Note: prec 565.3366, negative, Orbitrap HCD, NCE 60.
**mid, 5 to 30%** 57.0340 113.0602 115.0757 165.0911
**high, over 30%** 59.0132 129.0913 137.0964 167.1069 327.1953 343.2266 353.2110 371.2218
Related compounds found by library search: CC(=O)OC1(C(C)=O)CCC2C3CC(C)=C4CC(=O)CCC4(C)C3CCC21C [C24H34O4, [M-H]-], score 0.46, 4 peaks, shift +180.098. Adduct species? [M+HCOO]-. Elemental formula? C30H48O7. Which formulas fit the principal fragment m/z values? 353.2110 C23H29O3-; 327.1953 C21H27O3-; 137.0964 C9H13O-; 129.0913 C7H13O2-; 59.0132 C2H3O2-. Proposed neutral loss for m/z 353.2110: C8H20O6. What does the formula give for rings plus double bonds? 7. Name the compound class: Lipids and lipid-like molecules / Steroids and steroid derivatives. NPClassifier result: Terpenoids > Triterpenoids. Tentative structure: CC12CC(O)C(C(C)(O)C(=O)CCC(C)(C)O)C1(C)CC(=O)C1(C)C3CC(O)C(O)C(C)(C)C3=CCC12. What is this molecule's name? Cucurbitacin IIb. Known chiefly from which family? Cucurbitaceae.
